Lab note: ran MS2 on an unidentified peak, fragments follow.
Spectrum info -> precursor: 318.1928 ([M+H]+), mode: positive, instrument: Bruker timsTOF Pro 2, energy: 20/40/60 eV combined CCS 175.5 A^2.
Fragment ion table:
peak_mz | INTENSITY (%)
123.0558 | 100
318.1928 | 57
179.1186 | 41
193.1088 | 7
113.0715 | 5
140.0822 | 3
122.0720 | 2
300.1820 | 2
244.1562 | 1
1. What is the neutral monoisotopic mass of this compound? 317.1852
2. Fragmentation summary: 179.1186 C10H15N2O+; 123.0558 C6H7N2O+; 113.0715 C5H9N2O+
3. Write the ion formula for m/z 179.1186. C10H15N2O+
4. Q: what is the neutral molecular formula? C16H23N5O2
5. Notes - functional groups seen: amide; pyrazole
6. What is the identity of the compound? N-[(1S,3R)-3-[(5-ethyl-1,3,4-oxadiazol-2-yl)methyl]cyclopentyl]-1,5-dimethyl-1H-pyrazole-3-carboxamide
7. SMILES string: CCc1nnc(CC2CCC(NC(=O)c3cc(C)n(C)n3)C2)o1
